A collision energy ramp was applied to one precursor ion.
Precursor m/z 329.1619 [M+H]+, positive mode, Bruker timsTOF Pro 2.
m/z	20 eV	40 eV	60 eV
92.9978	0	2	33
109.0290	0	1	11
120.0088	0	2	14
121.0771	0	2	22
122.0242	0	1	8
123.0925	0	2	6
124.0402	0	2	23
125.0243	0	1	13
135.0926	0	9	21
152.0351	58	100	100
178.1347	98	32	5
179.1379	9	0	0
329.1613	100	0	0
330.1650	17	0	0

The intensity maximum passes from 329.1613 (C17H21N4O3+) at low energy to 152.0351 (C7H6NO3+) at high energy.
FRAGMENTS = 178.1347 C10H16N3+, 152.0351 C7H6NO3+, 135.0926 C8H11N2+, 124.0402 C6H6NO2+, 121.0771 C7H9N2+, 120.0088 C6H2NO2+, 109.0290 C6H5O2+, 92.9978 C5HO2+
FORMULA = C17H20N4O3
SMILES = COc1cc(=O)[nH]cc1C(=O)N1CCN(c2cnccc2C)CC1
